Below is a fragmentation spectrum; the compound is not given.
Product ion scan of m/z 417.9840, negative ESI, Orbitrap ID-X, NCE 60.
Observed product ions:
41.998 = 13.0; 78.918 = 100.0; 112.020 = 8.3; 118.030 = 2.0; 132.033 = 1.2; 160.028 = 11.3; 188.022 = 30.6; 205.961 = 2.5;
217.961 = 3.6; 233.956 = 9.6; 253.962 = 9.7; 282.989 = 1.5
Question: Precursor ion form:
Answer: [M-H]-
Question: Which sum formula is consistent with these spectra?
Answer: C17H11BrFN3O4
Question: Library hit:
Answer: Ranirestat
Question: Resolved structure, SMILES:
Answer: O=C1CC2(C(=O)N1)C(=O)N(Cc1ccc(Br)cc1F)C(=O)c1cccn12
